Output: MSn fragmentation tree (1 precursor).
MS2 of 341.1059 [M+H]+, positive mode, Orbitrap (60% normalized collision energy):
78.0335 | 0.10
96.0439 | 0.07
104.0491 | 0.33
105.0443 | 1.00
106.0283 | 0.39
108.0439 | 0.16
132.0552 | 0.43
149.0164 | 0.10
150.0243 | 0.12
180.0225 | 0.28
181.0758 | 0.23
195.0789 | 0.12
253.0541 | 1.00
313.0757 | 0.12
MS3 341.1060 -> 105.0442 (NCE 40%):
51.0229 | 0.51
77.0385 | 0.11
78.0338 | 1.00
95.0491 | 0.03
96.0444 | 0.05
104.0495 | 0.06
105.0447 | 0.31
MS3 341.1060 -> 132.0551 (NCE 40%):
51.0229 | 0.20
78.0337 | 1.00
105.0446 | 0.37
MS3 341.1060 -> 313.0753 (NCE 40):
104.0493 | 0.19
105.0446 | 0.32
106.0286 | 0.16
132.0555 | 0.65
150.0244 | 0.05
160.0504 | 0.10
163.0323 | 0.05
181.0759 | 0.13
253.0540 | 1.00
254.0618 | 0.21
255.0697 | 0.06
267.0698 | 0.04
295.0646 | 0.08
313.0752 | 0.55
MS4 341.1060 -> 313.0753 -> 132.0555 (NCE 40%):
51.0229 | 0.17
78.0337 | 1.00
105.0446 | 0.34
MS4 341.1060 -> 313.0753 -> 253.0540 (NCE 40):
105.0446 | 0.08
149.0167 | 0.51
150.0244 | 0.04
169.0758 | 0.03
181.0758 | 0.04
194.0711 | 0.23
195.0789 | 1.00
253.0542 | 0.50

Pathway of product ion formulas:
C17H17N4O2S+ -(C2H4)-> C15H13N4O2S+ -(C2H4O2)-> C13H9N4S+
{"formula": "C17H16N4O2S", "smiles": "CCOC(=O)CSc1nnc(-c2cccnc2)n1-c1ccccc1"}
